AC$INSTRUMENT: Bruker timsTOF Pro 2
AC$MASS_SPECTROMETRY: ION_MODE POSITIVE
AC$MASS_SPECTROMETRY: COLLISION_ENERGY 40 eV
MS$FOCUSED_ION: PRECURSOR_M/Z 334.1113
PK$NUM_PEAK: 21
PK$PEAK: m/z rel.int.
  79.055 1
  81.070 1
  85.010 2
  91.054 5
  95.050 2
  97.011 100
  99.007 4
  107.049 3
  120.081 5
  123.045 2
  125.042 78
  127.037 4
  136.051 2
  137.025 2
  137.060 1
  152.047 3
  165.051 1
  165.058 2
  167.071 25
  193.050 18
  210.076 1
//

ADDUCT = [M+H]+
NEUTRAL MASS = 333.1035
PRECURSOR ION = C17H20NO4S+
FRAGMENTS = 193.050 C10H9O4+, 167.071 C9H11O3+, 125.042 C7H9S+, 97.011 C5H5S+, 91.054 C7H7+
FORMULA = C17H19NO4S
RDBE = 9
GROUPS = amide; methoxy; benzene ring; thiophene
SMILES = CCC(NC(=O)c1cc(OC)c2c(c1)OCCO2)c1cccs1
